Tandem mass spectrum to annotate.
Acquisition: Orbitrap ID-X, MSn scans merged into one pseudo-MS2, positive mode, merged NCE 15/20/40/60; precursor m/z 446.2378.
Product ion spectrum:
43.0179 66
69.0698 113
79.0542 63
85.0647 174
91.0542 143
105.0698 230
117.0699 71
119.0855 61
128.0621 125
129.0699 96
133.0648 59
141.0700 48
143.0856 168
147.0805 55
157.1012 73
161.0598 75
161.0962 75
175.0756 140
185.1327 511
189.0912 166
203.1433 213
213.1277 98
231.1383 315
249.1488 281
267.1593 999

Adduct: [M+NH4]+
Formula: C21H32O9
Smiles: C=C1C(=O)OC2CC(C)=C(C(C)CCCOC3OC(CO)C(O)C(O)C3O)C(O)C12
